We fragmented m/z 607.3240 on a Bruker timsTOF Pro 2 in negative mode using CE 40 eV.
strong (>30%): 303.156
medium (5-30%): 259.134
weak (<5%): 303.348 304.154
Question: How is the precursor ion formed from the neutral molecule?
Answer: [2M-H]-
Question: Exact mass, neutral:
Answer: 304.1648
Question: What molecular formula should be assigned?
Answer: C14H20N6O2
Question: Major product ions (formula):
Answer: 303.156 C14H19N6O2-
